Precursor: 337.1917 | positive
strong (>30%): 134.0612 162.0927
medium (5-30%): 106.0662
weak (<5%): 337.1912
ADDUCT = [M+H]+
CANDIDATE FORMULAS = C21H24N2O2 (+1.9 ppm), C11H22F2N8O2 (+3.1 ppm), C15H26F2N2O4 (-4.9 ppm), C17H30ClFO3 (-6.9 ppm); 31 CHNOPSFCl formulas within 10 ppm
FORMULA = C21H24N2O2
FRAGMENTS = 162.0927 C10H12NO+, 134.0612 C8H8NO+, 106.0662 C7H8N+
SMILES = c1cc(C2OCCCC2NC(=O)C2(Cc3ccccc3)CC2)ccn1
INSTRUMENT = Bruker timsTOF Pro 2
COLLISION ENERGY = 20/40/60 eV combined
CCS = 176.7
